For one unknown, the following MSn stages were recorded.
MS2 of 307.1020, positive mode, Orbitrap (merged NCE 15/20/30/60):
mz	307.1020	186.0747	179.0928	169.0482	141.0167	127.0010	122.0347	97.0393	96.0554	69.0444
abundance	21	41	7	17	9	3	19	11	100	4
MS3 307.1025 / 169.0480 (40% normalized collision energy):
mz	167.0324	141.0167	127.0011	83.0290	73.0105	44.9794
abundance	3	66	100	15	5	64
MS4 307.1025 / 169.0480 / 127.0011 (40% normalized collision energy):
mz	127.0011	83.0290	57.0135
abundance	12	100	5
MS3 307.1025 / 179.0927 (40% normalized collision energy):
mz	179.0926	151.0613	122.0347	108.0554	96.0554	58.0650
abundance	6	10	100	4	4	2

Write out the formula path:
C14H16FN4OS+, minus C5H6N4O gives C9H10FS+, minus C3H6 gives C6H4FS+
C14H16FN4OS+, minus C6H5FS gives C8H11N4O+
{"adduct": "[M+H]+", "formula": "C14H15FN4OS", "smiles": "O=C(NCCCSc1ccc(F)cc1)Nc1ncccn1"}
